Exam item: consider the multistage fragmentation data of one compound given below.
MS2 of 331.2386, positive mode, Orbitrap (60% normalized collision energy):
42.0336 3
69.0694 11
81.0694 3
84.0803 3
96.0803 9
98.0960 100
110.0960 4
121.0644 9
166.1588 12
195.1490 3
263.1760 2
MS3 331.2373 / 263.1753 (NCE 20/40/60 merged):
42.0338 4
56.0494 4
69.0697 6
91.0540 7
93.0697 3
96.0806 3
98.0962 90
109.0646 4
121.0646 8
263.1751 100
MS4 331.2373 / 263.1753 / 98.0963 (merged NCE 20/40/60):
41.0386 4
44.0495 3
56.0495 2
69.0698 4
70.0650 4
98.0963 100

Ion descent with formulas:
C20H31N2O2+, minus C5H8 gives C15H23N2O2+, minus C9H11NO2 gives C6H12N+
{"adduct": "[M+H]+", "formula": "C20H30N2O2", "smiles": "Cc1cccc(OCC(=O)NCC2CCN(C3CCCC3)CC2)c1"}
